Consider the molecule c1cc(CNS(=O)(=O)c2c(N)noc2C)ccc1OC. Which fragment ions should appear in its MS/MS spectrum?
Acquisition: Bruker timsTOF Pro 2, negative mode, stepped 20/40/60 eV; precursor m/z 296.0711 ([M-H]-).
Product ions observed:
161.003 → 100
296.072 → 58
97.040 → 28
200.039 → 26
161.073 → 21
118.030 → 15
64.970 → 14
63.962 → 11
CCS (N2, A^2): 167.5
